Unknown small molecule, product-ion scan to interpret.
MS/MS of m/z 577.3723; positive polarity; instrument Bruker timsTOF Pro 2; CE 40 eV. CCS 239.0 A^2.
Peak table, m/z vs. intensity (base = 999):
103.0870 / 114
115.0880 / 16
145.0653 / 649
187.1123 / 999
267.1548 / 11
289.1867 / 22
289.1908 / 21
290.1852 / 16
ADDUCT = [2M+H]+
FORMULA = C17H24N2O2
GROUPS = amide, secondary amine, benzene ring, furan
SMILES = CCCCc1oc2ccccc2c1CNCC(=O)N(C)C
